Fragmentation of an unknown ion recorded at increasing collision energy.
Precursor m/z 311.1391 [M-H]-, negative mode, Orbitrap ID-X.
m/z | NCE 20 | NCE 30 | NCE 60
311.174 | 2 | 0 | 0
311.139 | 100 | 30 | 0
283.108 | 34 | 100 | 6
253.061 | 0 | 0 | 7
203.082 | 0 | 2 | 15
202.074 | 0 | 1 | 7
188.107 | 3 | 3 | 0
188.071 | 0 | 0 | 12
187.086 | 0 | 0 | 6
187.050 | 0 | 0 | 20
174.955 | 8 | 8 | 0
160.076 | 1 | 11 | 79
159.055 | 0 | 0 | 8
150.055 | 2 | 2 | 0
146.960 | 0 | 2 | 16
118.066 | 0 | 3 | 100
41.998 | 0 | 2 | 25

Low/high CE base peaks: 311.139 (C18H19N2O3-) / 118.066 (C8H8N-).
FRAGMENTS: 283.108 C16H15N2O3-, 203.082 C11H11N2O2-, 188.071 C11H10NO2-, 187.050 C10H7N2O2-, 160.076 C10H10NO-, 118.066 C8H8N-, 41.998 CNO-
FORMULA: C18H20N2O3
SMILES: CC(=O)Nc1ccc(C2(C(=O)NCc3ccco3)CCC2)cc1
NAME: 1-(4-ACETAMIDOPHENYL)-N-[(FURAN-2-YL)METHYL]CYCLOBUTANE-1-CARBOXAMIDE
